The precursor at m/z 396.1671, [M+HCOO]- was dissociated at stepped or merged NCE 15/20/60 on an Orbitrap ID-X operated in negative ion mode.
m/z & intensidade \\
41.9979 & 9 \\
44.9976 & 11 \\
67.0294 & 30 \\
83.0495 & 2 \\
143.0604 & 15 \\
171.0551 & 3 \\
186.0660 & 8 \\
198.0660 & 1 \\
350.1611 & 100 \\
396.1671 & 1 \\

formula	C19H21N5O2
smiles	O=C(NC1CC(Cn2cccn2)CC1O)c1cccc(-c2ccn[nH]2)c1
name	rac-N-[(1R,2R)-2-hydroxy-4-[(1H-pyrazol-1-yl)methyl]cyclopentyl]-3-(1H-pyrazol-3-yl)benzamide
